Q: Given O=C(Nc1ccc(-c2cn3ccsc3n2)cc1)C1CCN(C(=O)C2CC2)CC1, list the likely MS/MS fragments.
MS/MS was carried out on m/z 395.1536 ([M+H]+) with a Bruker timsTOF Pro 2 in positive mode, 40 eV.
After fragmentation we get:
mz,intensity,formula
69.034,38,C4H5O+
84.081,202,C5H10N+
110.060,41,C6H8NO+
112.076,736,C6H10NO+
152.108,103,C9H14NO+
180.103,23,C10H14NO2+
216.059,999,C11H10N3S+
218.056,62,
266.074,26,C15H12N3S+
327.128,41,C17H19N4OS+
Ion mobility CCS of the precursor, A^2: 189.3
